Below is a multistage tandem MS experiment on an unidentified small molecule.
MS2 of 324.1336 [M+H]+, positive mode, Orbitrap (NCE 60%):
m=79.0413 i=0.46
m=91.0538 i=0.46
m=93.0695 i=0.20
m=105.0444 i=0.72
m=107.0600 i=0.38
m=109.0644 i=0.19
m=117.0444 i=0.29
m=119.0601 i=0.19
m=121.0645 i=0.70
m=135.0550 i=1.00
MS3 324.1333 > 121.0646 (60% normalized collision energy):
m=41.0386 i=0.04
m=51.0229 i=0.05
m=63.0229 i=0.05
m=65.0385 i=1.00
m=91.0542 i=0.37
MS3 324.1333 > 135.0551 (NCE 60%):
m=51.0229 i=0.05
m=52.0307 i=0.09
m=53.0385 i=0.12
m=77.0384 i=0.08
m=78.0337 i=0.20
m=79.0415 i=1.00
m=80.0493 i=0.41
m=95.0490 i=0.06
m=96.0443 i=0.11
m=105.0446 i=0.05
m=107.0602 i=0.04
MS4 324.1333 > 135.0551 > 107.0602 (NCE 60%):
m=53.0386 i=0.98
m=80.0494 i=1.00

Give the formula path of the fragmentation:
C18H18N3O3+ -(C10H9N3O2)-> C8H9O+
Formula	C18H17N3O3
Name	3-(2-METHOXYPHENYL)-N-[3-(PYRIDIN-3-YL)-1,2-OXAZOL-5-YL]PROPANAMIDE
Smiles	COc1ccccc1CCC(=O)Nc1cc(-c2cccnc2)no1
